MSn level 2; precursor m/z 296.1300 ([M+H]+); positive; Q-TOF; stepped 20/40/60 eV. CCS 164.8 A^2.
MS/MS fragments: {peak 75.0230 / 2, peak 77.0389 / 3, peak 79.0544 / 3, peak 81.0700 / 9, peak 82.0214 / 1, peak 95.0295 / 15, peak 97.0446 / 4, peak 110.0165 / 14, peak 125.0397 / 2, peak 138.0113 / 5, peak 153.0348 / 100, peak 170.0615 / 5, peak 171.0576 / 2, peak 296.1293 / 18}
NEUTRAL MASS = 295.1220
PRECURSOR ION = C15H19FNO4+
FRAGMENTS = 170.0615 C8H9FNO2+; 153.0348 C8H6FO2+; 138.0113 C7H3FO2+; 110.0165 C6H3FO+; 97.0446 C6H6F+; 95.0295 C6H4F+; 81.0700 C6H9+
DIAGNOSTIC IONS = 77.0389 = phenyl
FORMULA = C15H18FNO4
GROUPS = carboxylic acid, amide, methoxy, benzene ring, aryl fluoride
SMILES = COc1ccc(F)cc1C(=O)NC1CCC(C(=O)O)CC1
